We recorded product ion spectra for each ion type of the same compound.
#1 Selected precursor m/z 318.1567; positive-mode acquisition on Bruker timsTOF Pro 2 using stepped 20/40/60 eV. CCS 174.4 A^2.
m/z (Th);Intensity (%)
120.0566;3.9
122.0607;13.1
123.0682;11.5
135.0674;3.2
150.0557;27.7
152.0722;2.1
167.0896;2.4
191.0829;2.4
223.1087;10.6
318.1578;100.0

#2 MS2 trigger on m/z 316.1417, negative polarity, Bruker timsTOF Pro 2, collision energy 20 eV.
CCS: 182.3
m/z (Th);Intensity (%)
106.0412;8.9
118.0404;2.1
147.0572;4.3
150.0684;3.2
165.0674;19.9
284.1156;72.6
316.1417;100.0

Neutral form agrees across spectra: 317.1494 from 318.1567 as [M+H]+; 317.1490 from 316.1417 as [M-H]-.
formula	C15H19N5O3
fragments	from the [M+H]+ precursor, 223.1087 C11H15N2O3+, 150.0557 C8H8NO2+, 123.0682 C5H7N4+, 122.0607 C7H8NO+, 120.0566 C6H6N3+
smiles	COc1cc(C(=O)N2CC(OC)CC2c2ncn[nH]2)cc(C)n1
name	2-methoxy-4-[(2S,4R)-4-methoxy-2-(1H-1,2,4-triazol-5-yl)pyrrolidine-1-carbonyl]-6-methylpyridine
